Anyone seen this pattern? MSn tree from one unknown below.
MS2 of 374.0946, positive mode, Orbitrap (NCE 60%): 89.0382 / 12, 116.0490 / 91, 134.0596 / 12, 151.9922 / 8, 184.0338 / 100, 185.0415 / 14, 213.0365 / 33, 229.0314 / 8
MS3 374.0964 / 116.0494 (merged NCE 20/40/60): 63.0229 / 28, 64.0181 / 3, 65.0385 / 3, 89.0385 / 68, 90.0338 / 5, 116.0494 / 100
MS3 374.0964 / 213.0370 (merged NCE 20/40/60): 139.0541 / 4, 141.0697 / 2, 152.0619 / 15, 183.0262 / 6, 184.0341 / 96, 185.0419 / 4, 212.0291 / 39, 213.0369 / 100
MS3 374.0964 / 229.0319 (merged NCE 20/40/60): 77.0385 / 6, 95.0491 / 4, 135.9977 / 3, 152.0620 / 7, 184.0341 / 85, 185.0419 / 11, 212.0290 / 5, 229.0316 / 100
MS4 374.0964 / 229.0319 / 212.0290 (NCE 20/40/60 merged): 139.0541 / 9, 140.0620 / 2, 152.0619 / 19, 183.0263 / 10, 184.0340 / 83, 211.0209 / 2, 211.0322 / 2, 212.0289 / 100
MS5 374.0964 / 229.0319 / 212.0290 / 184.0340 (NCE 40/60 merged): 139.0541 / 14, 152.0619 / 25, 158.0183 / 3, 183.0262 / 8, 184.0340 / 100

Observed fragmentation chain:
C21H16N3O2S+, minus C13H10N2O2S gives C8H6N+
C21H16N3O2S+, minus C8H7N3 gives C13H9O2S+, minus HO gives C13H8OS+, minus CO gives C12H8S+
ADDUCT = [M+H]+
FORMULA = C21H15N3O2S
SMILES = N#Cc1ccccc1CN1N=C(c2ccccc2)c2ccccc2S1(=O)=O
